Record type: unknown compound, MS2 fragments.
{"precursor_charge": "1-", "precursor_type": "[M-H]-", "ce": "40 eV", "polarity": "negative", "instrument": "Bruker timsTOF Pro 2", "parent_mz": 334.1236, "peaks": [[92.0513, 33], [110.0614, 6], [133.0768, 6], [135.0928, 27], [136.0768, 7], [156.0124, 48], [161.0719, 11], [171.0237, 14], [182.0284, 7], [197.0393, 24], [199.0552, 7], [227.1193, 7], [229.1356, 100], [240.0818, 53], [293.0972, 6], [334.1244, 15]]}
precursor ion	C16H20N3O3S-
formula	C16H21N3O3S
smiles	NS(=O)(=O)c1ccccc1N1CCN(C(=O)C2CC=CC2)CC1
